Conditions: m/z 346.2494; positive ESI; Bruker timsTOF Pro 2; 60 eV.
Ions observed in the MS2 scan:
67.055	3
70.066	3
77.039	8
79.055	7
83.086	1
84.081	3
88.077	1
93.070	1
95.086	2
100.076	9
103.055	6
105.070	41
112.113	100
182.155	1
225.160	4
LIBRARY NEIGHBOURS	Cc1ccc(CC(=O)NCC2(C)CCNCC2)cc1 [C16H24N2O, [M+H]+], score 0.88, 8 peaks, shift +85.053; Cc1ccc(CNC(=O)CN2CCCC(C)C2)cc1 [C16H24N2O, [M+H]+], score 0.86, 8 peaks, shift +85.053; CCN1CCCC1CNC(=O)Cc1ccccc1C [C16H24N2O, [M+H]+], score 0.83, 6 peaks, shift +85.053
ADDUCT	[M+H]+
FORMULA	C20H31N3O2
FRAGMENTS	112.113 C7H14N+; 105.070 C8H9+; 100.076 C5H10NO+
SMILES	Cc1ccccc1CNC(=O)N1CCC(CCN2CCOCC2)CC1
NAME	N-[(2-methylphenyl)methyl]-4-[2-(morpholin-4-yl)ethyl]piperidine-1-carboxamide
